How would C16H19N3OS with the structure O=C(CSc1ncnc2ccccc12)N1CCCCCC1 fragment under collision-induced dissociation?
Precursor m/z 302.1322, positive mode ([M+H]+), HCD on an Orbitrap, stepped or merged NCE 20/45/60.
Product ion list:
302.132 / 100 (C16H20N3OS+)
98.096 / 70 (C6H12N+)
203.027 / 26 (C10H7N2OS+)
131.060 / 20 (C8H7N2+)
175.033 / 18 (C9H7N2S+)
55.054 / 13 (C4H7+)
62.018 / 10
44.049 / 8 (C2H6N+)
112.112 / 8 (C7H14N+)
129.045 / 6 (C8H5N2+)
126.091 / 6 (C7H12NO+)
58.065 / 5 (C3H8N+)
156.084 / 4 (C8H14NS+)
83.085 / 4 (C6H11+)
56.049 / 4 (C3H6N+)
81.070 / 3 (C6H9+)
140.107 / 3 (C8H14NO+)
100.112 / 3 (C6H14N+)
